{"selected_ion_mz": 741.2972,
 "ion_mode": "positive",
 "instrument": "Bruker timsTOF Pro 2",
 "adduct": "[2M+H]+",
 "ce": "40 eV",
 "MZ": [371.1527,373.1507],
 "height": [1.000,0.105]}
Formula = C21H23ClN2O2
